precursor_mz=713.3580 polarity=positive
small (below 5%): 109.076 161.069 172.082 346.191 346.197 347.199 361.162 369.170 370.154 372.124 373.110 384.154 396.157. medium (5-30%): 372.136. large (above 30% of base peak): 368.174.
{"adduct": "[2M+Na]+", "neutral_mass": "345.1841", "formula": "C22H23N3O", "fragments": "368.174 C22H23N3NaO+", "name": "2-(1,3-dimethyl-1H-pyrazol-4-yl)-1-[(1R)-1-phenyl-1,2,3,4-tetrahydroisoquinolin-2-yl]ethan-1-one", "smiles": "c1ccc(C2c3ccccc3CCN2C(=O)Cc2cn(C)nc2C)cc1", "instrument": "Bruker timsTOF Pro 2", "collision_energy": "20/40/60 eV combined", "ccs": "265.6"}
